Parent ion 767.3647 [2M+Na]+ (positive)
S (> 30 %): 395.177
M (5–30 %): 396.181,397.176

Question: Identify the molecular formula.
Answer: C21H28N2O2S
Question: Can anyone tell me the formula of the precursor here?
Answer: C42H56N4NaO4S2+
Question: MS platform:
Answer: Bruker timsTOF Pro 2
Question: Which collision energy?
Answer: 40 eV
Question: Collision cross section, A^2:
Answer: 277.8
